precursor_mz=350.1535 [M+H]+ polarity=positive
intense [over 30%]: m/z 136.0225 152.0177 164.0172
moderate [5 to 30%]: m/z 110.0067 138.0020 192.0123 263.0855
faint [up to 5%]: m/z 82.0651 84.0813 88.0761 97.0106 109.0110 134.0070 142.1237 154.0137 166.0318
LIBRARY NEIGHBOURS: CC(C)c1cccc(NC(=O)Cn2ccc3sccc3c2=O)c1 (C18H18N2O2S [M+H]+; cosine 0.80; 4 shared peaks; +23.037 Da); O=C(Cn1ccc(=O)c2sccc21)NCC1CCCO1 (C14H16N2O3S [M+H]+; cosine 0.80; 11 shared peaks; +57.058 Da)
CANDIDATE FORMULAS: C9H25ClFN7O2S (-0.2 ppm), C17H23N3O3S (+0.6 ppm), C13H26ClF2NO5 (-1.5 ppm), C15H28NO4PS (-4.1 ppm), C12H21ClFN7O2 (+9.4 ppm); 60 CHNOPSFCl formulas within 10 ppm
FORMULA: C17H23N3O3S
GROUPS: amide; tertiary amine; pyridine; morpholine; thiophene
SMILES: CC(C)(CNC(=O)Cn1ccc(=O)c2sccc21)N1CCOCC1
INSTRUMENT: Bruker timsTOF Pro 2
COLLISION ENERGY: 60 eV
CCS: 148.5
